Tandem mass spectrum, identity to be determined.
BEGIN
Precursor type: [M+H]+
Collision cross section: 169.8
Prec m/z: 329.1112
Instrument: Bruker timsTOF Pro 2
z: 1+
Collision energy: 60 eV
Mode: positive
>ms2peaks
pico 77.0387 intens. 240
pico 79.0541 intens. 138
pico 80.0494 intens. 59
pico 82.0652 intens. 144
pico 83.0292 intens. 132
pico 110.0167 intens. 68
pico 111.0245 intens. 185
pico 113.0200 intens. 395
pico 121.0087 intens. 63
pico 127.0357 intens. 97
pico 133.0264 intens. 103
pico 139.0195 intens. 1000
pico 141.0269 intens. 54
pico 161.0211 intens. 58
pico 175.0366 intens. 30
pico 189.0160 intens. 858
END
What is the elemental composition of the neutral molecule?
C15H15F3N2O3
Can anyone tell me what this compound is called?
9-[5-(difluoromethoxy)-2-fluorobenzoyl]-3,9-diazabicyclo[4.2.1]nonan-4-one
Structural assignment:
O=C1CC2CCC(CN1)N2C(=O)c1cc(OC(F)F)ccc1F
